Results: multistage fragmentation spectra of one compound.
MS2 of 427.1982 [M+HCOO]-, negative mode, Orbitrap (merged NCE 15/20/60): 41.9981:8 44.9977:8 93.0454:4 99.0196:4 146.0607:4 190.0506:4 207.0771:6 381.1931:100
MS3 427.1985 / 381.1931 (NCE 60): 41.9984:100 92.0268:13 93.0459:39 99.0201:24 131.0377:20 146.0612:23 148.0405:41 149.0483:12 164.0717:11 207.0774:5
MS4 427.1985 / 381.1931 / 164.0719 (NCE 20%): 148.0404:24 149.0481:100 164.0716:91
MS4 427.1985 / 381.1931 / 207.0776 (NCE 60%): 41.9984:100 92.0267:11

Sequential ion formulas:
C22H27N4O5-, minus CH2O2 gives C21H25N4O3-, minus C12H15N3O gives C9H10NO2-
C22H27N4O5-, minus CH2O2 gives C21H25N4O3-, minus C11H14N2 gives C10H11N2O3-
Question: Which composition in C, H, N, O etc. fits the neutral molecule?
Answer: C21H26N4O3
Question: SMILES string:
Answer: COc1cccc(C(=O)NCC(=O)NCC2CCN(c3ccncc3)CC2)c1
